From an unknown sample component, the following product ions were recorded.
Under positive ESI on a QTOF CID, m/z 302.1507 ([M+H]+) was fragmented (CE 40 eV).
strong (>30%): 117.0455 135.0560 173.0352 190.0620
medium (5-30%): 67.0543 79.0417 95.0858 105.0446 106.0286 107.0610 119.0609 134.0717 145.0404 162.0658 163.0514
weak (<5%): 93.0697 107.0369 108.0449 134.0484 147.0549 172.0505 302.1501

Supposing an [M+H]+ ion, M works out to 302.1507 - 1.0073 = 301.1434 Da.
Formula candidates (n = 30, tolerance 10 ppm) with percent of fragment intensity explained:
C9H19N9OS +0.3 ppm, 97%
C16H19N3O3 +2.6 ppm, 100%
C11H20ClN7O +5.4 ppm, 85%
C10H20N7O2P +6.0 ppm, 58%
Assigned: C16H19N3O3; ppm error +2.6; rings + double bonds 9.
Annotated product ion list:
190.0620 C9H8N3O2+, loss of C7H12O
173.0352 C9H5N2O2+, loss of C7H15NO
163.0514 C8H7N2O2+, loss of C8H13NO
135.0560 C7H7N2O+, loss of C9H13NO2
117.0455 C7H5N2+, loss of C9H15NO3
95.0858 C7H11+, loss of C9H9N3O3
79.0417 C5H5N+, loss of C11H15N2O3
Identified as O=C(NC1CCC(CO)CC1)c1coc(-c2cccnc2)n1 (molecular formula C16H19N3O3).
Stereochemistry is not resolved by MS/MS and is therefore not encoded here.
